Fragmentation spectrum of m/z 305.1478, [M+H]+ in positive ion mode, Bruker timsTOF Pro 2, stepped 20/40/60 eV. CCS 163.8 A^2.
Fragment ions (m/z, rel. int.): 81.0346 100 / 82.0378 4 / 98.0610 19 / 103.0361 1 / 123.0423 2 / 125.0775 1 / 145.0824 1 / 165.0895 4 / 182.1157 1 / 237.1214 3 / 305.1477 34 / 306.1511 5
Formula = C14H19F3N2O2
Fragments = 237.1214 C10H16F3N2O+; 165.0895 C8H12F3+; 98.0610 C5H8NO+
Smiles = O=C(NCc1ccco1)NC1CCCCC1CC(F)(F)F
Name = 3-[(furan-2-yl)methyl]-1-[(1S,2S)-2-(2,2,2-trifluoroethyl)cyclohexyl]urea
